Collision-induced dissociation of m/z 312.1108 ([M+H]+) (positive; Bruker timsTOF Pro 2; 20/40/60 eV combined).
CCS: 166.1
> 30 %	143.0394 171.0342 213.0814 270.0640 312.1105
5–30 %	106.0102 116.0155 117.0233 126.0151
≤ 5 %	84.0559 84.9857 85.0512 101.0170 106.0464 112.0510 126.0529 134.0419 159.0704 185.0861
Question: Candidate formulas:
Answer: C14H18ClN3O3 (-0.5 ppm), C10H16F3N5OS (+2.4 ppm), C13H15F2N5S (+6.1 ppm), C12H17ClF3N3O (+7.4 ppm), C14H18ClF4N (-9.2 ppm); 40 CHNOPSFCl formulas within 10 ppm
Question: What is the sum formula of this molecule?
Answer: C10H16F3N5OS
Question: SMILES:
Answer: C(C)(C)n1c(N)nnc1SC(C)C(=O)NCC(F)(F)F
